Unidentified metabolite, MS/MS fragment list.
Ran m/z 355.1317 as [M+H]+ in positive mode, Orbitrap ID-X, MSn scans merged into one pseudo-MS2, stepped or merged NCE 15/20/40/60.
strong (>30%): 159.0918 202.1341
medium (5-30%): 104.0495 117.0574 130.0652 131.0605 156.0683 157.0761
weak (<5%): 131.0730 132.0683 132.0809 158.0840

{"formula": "C19H19ClN4O", "smiles": "O=C(Nc1ccc(Cl)cc1)N1CCN(c2cccc3[nH]ccc23)CC1"}
